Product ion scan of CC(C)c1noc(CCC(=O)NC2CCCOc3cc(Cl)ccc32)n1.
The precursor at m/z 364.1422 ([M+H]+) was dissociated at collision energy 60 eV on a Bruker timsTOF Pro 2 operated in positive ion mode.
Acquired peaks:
117.0712:23.4 / 125.0159:100.0 / 127.0548:10.8 / 131.0500:33.7 / 141.0110:37.5 / 145.0657:45.9 / 146.0734:81.9 / 181.0425:10.8
